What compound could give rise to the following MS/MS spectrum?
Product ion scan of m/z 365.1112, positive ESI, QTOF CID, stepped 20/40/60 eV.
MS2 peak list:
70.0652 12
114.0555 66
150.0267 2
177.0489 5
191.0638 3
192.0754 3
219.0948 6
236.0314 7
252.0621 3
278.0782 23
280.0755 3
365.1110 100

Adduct [M+H]+ -> M = 365.1112 - 1.0073 = 364.1039 Da
Formula: C16H20N4O2S2, +3.2 ppm, RDBE 9 (one of 132 candidates at 10 ppm).
With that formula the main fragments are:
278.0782 C13H16N3S2+, loss of C3H5NO2
252.0621 C11H14N3S2+, loss of C5H7NO2
236.0314 C10H10N3S2+, loss of C6H11NO2
114.0555 C5H8NO2+, loss of C11H13N3S2
70.0652 C4H8N+, loss of C12H13N3O2S2
The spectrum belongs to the C16H20N4O2S2 compound CC1CCc2c(sc3nc(SCCN4CCOC4=O)nc(N)c23)C1.
